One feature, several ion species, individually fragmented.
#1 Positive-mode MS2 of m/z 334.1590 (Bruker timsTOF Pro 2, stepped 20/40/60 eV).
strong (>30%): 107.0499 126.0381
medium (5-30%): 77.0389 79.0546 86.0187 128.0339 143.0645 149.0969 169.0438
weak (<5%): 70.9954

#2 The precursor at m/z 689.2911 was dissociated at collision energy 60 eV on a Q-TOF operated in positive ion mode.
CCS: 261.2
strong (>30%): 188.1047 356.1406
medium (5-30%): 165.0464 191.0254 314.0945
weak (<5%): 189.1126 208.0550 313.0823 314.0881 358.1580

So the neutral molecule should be 333.1517 from 334.1590 as [M+H]+, 333.1509 from 689.2911 as [2M+Na]+.
Elemental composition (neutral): C17H23N3O2S. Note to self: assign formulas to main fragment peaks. from the [2M+Na]+ precursor, 356.1406 C17H23N3NaO2S+, 191.0254 C7H8N2NaOS+, 188.1047 C10H15NNaO+, 165.0464 C6H10N2NaS+. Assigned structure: Cc1nc(CNC(=O)NCc2ccccc2OC(C)C)sc1C.
